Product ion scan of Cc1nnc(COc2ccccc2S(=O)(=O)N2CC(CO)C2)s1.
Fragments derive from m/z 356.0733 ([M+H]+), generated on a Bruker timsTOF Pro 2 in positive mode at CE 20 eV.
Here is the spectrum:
**s [>30%]** 269.006 [C10H9N2O3S2+] / 356.074 [C14H18N3O4S2+]
**m [5-30%]** 113.018 [C4H5N2S+] / 200.087 / 207.059 [C10H11N2OS+]
**w [<5%]** 100.077 / 205.044 [C10H9N2OS+] / 206.051 [C10H10N2OS+] / 298.032 [C11H12N3O3S2+]
CCS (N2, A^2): 173.8
